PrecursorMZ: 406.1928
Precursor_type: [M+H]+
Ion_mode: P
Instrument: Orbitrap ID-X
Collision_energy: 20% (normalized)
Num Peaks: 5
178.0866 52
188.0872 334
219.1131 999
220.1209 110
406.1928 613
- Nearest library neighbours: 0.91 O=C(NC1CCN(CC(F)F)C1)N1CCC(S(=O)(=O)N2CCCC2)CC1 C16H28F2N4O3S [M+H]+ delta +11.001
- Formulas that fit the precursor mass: C13H29F2N5O5S (-0.6 ppm), C24H24FN3O2 (+0.7 ppm), C16H28FN5O4S (+2.3 ppm), C14H30F2N3O6P (+3.7 ppm); 56 CHNOPSFCl formulas within 5 ppm
- Identify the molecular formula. C24H24FN3O2
- Main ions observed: 220.1209 C12H16N2O2+, 219.1131 C12H15N2O2+, 188.0872 C12H11FN+
- What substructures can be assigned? tertiary amine; aniline nitrogen; benzene ring; pyridine; piperazine; aryl fluoride
- SMILES: Fc1ccc(-c2cncc(CN3CCN(c4cccc5c4OCCO5)CC3)c2)cc1
- Molecule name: Adoprazine
